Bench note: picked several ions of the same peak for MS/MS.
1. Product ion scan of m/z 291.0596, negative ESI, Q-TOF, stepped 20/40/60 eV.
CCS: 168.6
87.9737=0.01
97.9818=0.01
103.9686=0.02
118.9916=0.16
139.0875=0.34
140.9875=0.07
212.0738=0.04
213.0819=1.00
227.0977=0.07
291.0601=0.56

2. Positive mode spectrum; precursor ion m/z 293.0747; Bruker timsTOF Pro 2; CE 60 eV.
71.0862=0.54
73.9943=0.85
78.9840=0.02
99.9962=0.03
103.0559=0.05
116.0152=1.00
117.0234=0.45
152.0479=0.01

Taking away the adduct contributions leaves 292.0669 from 291.0596 as [M-H]-, 292.0674 from 293.0747 as [M+H]+.
FORMULA: C9H16N4O3S2
FRAGMENTS: from the [M-H]- precursor, 213.0819 C8H13N4OS-, 212.0738 C8H12N4OS-, 140.9875 C3HN4OS-
SMILES: CCC(C)(C)C(=O)Nc1nnc(NS(C)(=O)=O)s1
NAME: N-(5-methanesulfonamido-1,3,4-thiadiazol-2-yl)-2,2-dimethylbutanamide
